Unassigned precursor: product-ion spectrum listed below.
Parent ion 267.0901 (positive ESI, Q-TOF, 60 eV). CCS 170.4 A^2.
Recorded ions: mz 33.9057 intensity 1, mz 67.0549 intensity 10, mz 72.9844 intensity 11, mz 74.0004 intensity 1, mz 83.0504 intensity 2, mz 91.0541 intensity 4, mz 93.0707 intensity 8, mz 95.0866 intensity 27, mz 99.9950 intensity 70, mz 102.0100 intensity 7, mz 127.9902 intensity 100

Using [M+H-CH3OH]+, the arithmetic 267.0901 + 31.0189 gives 298.1090 Da for M.
Mass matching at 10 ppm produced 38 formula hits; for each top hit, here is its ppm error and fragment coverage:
C10H20FN2O5P -1.2 ppm, 100%
C14H19ClN2O3 +2.1 ppm, 99%
C13H19N2O4P +2.7 ppm, 100%
C12H18N4O3S -3.1 ppm, 100%
Candidates C14H19ClN2O3 and C13H19N2O4P explain the spectrum equally; C14H19ClN2O3 is correct (+2.1 ppm, RDBE 6).
Going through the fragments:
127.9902 C5H3ClNO+, loss of C8H13NO
102.0100 C4H5ClN+, loss of C9H11NO2
99.9950 C4H3ClN+, loss of C9H13NO2
95.0866 C7H11+, loss of C6H5ClN2O2
93.0707 C7H9+, loss of C6H7ClN2O2
91.0541 C7H7+, loss of C6H9ClN2O2
67.0549 C5H7+, loss of C8H9ClN2O2
Identified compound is methyl 1-{[(4-chloro-1H-pyrrol-2-yl)formamido]methyl}cyclohexane-1-carboxylate; C14H19ClN2O3; COC(=O)C1(CNC(=O)c2cc(Cl)c[nH]2)CCCCC1
